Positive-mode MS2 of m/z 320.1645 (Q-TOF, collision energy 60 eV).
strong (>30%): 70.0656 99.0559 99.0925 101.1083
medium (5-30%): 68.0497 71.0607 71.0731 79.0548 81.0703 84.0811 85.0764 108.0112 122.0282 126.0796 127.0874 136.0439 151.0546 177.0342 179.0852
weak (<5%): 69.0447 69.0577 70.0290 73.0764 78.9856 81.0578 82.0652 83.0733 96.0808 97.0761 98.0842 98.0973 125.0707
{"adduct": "[M+H]+", "neutral_mass": "319.1566", "candidate_formulas": "C11H19F2N7O2 (+1.2 ppm), C13H25N3O4S (+2.0 ppm), C13H25F4NOS (-6.5 ppm); 30 CHNOPSFCl formulas within 10 ppm", "formula": "C13H25N3O4S", "fragments": "101.1083 C5H13N2+, 99.0925 C5H11N2+, 70.0656 C4H8N+", "smiles": "CC1(C)OCCC1NC(=O)N1CCCN(S(C)(=O)=O)CC1"}
